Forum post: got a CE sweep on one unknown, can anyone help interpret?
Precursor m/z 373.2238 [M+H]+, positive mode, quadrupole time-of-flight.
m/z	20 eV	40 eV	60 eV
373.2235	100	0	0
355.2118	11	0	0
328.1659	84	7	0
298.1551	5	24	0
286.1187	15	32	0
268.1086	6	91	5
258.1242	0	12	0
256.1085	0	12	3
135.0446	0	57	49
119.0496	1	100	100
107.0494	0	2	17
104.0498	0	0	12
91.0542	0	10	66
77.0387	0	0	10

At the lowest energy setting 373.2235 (C20H29N4O3+) is the base peak; at the highest, 119.0496 (C8H7O+) is.
Fragments: 355.2118 C20H27N4O2+; 328.1659 C18H22N3O3+; 298.1551 C17H20N3O2+; 286.1187 C15H16N3O3+; 268.1086 C15H14N3O2+; 258.1242 C14H16N3O2+; 256.1085 C14H14N3O2+; 119.0496 C8H7O+
Formula: C20H28N4O3
Smiles: CC1CCOC1c1nn(Cc2cccc(C(=O)N(C)C)c2)c(=O)n1C(C)C
